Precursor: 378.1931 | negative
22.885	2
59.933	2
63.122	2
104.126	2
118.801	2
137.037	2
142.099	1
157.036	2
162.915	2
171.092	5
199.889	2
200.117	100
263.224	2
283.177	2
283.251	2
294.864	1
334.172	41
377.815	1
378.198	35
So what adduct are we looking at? [M-H]-. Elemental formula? C21H25N5O2. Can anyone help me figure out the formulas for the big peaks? 171.092 C11H11N2-. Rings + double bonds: 12. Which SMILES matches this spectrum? CC1Cc2c(C(=O)N3CCC(c4nc5ccccc5[nH]4)CC3)n[nH]c2C(C)O1. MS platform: Bruker timsTOF Pro 2. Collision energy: 40 eV. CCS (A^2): 209.9.
